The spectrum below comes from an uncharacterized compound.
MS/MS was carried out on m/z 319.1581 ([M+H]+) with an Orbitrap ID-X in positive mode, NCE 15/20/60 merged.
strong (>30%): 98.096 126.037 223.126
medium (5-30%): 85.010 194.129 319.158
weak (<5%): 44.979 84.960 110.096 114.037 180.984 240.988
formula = C16H22N4OS
smiles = c1(OCC2CCN(Cc3sc(C)nc3C)CC2)cnccn1
